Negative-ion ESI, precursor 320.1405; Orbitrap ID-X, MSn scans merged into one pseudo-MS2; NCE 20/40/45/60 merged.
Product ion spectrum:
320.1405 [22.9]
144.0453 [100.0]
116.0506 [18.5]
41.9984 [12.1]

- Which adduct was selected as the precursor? [M-H]-
- Assigned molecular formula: C19H19N3O2
- Top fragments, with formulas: 144.0453 C9H6NO-, 116.0506 C8H6N-, 41.9984 CNO-
- Notable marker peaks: 41.9984 = cyanate
- What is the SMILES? CN(CCNC(=O)c1cc(=O)[nH]c2ccccc12)c1ccccc1
